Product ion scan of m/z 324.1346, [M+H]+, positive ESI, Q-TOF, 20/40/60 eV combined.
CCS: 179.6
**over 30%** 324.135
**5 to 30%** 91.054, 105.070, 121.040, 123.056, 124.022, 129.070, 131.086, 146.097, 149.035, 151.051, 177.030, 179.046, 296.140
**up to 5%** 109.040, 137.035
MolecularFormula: C18H17N3O3. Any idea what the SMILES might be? O=C1COc2ncc(C(=O)N3CCC(c4ccccc4)C3)cc2N1.
